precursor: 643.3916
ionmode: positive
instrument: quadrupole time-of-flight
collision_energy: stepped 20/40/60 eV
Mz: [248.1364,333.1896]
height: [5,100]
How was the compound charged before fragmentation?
[2M+Na]+
Neutral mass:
310.2005
Assigned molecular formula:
C15H26N4O3
Which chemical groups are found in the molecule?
amide; tertiary amine
Any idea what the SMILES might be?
CC(C)c1noc(C(NC(=O)CN(C)C)C2CCOCC2)n1
